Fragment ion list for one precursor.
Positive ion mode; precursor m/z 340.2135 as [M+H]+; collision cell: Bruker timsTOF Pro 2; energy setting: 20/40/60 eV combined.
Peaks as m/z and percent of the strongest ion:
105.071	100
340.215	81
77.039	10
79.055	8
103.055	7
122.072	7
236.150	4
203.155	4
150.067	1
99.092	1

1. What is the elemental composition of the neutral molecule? C19H25N5O
2. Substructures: amide, tertiary amine, benzene ring, piperazine
3. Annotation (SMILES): Cc1ccccc1CN1CCN(C(=O)C2CCc3nncn3C2)CC1
